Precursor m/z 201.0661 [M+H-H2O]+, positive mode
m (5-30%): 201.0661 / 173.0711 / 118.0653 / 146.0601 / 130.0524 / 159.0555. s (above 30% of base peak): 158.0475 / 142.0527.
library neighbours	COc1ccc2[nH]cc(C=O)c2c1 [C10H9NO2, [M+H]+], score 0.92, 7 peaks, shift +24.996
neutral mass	218.0691
formula	C11H10N2O3
neutral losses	CO (carbon monoxide) to 173.0711
smiles	COc1ccc(-n2ccc(C(=O)O)n2)cc1
instrument	Orbitrap ID-X
collision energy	NCE 20%
